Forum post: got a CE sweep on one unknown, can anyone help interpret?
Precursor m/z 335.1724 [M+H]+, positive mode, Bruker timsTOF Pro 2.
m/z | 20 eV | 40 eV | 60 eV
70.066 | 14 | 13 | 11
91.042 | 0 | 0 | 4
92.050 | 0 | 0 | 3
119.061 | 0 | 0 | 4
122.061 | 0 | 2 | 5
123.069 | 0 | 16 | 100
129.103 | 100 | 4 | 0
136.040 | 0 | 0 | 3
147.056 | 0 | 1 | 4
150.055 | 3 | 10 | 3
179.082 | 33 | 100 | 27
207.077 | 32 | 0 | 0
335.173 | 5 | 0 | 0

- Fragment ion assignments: 207.077 C10H11N2O3+; 179.082 C9H11N2O2+; 150.055 C8H8NO2+; 129.103 C6H13N2O+; 70.066 C4H8N+
- Proposed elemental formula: C16H22N4O4
- Assigned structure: CNC(=O)C1CCCN1C(=O)CNC(=O)c1cc(C)nc(OC)c1
- Compound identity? 2-methoxy-6-methyl-N-{2-[2-(methylcarbamoyl)pyrrolidin-1-yl]-2-oxoethyl}pyridine-4-carboxamide
